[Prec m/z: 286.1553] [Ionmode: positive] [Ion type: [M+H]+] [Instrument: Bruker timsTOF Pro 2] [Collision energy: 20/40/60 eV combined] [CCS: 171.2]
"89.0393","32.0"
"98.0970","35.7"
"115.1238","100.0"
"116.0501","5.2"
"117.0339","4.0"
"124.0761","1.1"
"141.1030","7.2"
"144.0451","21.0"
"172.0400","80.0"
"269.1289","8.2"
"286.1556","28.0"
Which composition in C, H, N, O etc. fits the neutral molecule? C16H19N3O2. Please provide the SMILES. NCC1CCCN(C(=O)c2c[nH]c(=O)c3ccccc23)C1. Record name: 4-[3-(aminomethyl)piperidine-1-carbonyl]-1,2-dihydroisoquinolin-1-one.
